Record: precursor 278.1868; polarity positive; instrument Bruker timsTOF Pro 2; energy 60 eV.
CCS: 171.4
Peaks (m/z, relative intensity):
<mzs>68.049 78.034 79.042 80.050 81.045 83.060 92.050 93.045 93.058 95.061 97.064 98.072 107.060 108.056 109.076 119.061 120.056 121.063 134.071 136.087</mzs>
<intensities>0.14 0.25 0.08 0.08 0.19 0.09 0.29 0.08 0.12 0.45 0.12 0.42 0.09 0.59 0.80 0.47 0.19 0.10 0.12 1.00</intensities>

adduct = [M+H]+
formula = C15H23N3O2
smiles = COC1CC1C(=O)Nc1cc(C)n(C2CCCCC2)n1
name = rac-(1R,2R)-N-(1-cyclohexyl-5-methyl-1H-pyrazol-3-yl)-2-methoxycyclopropane-1-carboxamide
